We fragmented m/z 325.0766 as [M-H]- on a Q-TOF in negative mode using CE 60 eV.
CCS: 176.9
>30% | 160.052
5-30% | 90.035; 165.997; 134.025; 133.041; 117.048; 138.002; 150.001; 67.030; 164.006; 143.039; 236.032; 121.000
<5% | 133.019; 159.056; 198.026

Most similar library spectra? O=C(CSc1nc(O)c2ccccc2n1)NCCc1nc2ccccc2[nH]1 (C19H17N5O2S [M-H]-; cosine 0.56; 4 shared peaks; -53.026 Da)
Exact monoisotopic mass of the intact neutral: 326.0837
Which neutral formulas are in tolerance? C16H14N4O2S (+0.4 ppm), C8H16ClFN8OS (-0.5 ppm), C8H19ClN8S2 (-7.3 ppm); 78 CHNOPSFCl formulas within 10 ppm
Give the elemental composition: C16H14N4O2S
Candidate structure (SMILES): CS(=O)c1ccccc1NC(=O)c1cc(-n2cccn2)ccn1
